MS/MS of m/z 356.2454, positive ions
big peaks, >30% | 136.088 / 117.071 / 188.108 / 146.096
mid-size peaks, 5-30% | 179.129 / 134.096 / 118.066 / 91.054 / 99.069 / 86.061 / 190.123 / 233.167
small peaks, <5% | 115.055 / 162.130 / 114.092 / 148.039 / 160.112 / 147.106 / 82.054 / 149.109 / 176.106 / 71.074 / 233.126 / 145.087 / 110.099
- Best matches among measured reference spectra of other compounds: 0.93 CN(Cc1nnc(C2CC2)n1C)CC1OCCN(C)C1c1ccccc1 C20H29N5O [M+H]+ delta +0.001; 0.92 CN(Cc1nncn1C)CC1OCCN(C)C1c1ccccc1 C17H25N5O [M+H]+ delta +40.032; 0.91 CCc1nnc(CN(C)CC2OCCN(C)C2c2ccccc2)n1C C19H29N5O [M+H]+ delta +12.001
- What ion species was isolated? [M+H]+
- Exact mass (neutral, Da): 355.2372
- Determine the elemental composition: C20H29N5O
- Which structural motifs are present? tertiary amine, benzene ring, morpholine
- Report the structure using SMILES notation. Cc1nnc(CN(C)CC2OCCN(C)C2c2ccccc2)n1C1CC1
- Which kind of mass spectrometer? Bruker timsTOF Pro 2
- CE: 40 eV
- Collision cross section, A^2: 187.0
